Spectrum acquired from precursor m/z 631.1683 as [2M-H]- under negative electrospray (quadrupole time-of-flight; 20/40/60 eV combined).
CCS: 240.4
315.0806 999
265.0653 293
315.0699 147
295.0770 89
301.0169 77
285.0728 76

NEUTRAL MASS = 316.0893
FORMULA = C13H17FN2O4S
GROUPS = amide; alcohol; sulfonamide; benzene ring; pyrrolidine
SMILES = CNS(=O)(=O)c1cccc(C(=O)N2CC(F)CC2CO)c1
